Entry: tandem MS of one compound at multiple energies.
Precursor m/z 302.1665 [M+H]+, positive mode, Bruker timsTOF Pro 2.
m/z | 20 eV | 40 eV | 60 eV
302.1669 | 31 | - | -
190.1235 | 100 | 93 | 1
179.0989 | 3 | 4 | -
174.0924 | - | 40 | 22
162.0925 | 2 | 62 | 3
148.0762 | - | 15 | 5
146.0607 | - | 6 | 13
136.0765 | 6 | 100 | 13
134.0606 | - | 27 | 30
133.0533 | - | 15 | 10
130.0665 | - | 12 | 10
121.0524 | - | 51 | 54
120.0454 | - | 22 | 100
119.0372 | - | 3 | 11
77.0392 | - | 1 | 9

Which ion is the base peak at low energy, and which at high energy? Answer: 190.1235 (C12H16NO+) and 120.0454 (C7H6NO+), respectively.
1. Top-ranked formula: C17H20FN3O
2. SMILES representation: COc1ccccc1N1CCC(Nc2ncccc2F)CC1
